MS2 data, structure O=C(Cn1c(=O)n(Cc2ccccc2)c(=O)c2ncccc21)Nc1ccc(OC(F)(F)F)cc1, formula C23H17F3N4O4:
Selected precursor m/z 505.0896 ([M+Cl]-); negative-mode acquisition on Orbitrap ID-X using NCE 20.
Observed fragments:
{252.079, 2}
{266.092, 14}
{292.072, 15}
{469.113, 100} <C23H16F3N4O4->
